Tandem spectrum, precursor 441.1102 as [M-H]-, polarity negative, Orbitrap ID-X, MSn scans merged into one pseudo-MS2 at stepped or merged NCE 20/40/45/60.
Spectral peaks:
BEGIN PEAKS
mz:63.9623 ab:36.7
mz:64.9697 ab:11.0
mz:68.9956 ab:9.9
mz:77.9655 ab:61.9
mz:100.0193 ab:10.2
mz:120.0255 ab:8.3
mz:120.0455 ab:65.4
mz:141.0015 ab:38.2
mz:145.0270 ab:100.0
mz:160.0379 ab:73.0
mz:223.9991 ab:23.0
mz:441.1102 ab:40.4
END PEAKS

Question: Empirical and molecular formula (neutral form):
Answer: C20H21F3N2O4S
Question: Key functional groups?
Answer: lactam; sulfonamide; benzene ring; trifluoromethyl
Question: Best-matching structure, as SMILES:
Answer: CCOc1ccc(N2CC(CNS(=O)(=O)c3ccccc3C(F)(F)F)CC2=O)cc1
